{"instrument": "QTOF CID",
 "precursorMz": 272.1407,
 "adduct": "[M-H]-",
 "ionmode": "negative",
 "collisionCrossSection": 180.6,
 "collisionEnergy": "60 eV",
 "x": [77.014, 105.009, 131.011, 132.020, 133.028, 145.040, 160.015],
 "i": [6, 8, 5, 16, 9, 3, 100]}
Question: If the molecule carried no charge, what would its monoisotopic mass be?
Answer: 273.1477
Question: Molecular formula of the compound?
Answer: C15H19N3O2
Question: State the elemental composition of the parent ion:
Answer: C15H18N3O2-
Question: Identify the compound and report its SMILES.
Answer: Cc1noc2ncc(NC(=O)CCC3CCCC3)cc12
